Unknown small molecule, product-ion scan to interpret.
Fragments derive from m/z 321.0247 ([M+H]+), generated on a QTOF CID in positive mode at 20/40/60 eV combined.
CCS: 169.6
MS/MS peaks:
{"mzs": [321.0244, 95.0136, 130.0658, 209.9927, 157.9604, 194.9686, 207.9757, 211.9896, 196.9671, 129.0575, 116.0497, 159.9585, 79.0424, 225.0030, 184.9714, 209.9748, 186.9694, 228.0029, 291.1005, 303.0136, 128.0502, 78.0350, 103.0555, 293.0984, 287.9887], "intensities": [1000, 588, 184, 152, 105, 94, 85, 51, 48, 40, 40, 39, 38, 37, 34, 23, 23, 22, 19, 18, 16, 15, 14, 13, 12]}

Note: [M+H]+ assumed; M = 321.0247 - 1.0073 = 320.0174 Da.
The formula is C14H13BrN2O2 (+4.3 ppm, RDBE 9).
Main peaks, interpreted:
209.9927 C9H9BrN+, loss of C5H5NO2
207.9757 C9H7BrN+, loss of C5H7NO2
194.9686 C8H6BrN+, loss of C6H8NO2
157.9604 C5H5BrN+, loss of C9H9NO2
130.0658 C9H8N+, loss of C5H6BrNO2
129.0575 C9H7N+, loss of C5H7BrNO2
116.0497 C8H6N+, loss of C6H8BrNO2
95.0136 C5H3O2+, loss of C9H11BrN2
79.0424 C5H5N+, loss of C9H9BrNO2
The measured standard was N-[(5-bromopyridin-3-yl)(cyclopropyl)methyl]furan-3-carboxamide (C14H13BrN2O2), SMILES O=C(NC(c1cncc(Br)c1)C1CC1)c1ccoc1.
Isomeric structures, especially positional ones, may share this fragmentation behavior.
